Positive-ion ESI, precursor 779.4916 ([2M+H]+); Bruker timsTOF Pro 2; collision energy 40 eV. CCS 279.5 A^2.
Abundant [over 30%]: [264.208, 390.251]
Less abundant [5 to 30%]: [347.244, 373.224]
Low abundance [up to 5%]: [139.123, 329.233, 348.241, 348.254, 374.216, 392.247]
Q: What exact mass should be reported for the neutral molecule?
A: 389.2427
Q: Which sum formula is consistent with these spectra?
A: C20H31N5O3
Q: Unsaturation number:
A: 8
Q: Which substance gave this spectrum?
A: (1-{3-[(3-cycloheptyl-1,2,4-oxadiazol-5-yl)methyl]piperidine-1-carbonyl}cyclopropyl)urea
Q: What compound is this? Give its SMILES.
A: NC(=O)NC1(C(=O)N2CCCC(Cc3nc(C4CCCCCC4)no3)C2)CC1
